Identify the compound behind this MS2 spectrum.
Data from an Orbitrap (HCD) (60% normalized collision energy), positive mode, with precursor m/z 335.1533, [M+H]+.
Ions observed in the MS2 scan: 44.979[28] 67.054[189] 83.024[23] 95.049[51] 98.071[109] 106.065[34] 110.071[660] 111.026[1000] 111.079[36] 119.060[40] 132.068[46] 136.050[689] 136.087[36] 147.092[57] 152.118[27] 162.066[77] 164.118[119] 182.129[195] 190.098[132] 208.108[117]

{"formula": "C16H22N4O2S", "smiles": "CC(NC(=O)Nc1cc(C2CCCOC2)nn1C)c1cccs1"}
